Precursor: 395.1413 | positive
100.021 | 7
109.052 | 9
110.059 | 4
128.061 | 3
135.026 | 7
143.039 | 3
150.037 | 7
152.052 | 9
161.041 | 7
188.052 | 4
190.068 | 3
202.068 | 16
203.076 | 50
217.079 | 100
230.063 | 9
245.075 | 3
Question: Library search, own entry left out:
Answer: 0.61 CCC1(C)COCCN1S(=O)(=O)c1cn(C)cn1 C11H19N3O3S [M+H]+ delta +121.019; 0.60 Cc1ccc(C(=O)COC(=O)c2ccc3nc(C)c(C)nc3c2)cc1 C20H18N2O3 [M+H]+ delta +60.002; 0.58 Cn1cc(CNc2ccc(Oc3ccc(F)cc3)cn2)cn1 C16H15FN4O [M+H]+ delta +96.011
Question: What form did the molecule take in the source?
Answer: [M+H]+
Question: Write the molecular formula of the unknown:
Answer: C22H22N2O3S
Question: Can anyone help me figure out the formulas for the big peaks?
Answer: 230.063 C13H12NOS+, 217.079 C12H13N2S+, 203.076 C12H13NS+, 202.068 C12H12NS+, 188.052 C11H10NS+, 100.021 C4H6NS+
Question: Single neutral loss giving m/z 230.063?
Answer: C9H11NO2
Question: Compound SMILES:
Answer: CC(=O)c1ccc(OCC(=O)NCc2sc(-c3ccccc3C)nc2C)cc1
Question: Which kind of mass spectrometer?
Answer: Orbitrap ID-X
Question: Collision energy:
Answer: NCE 60
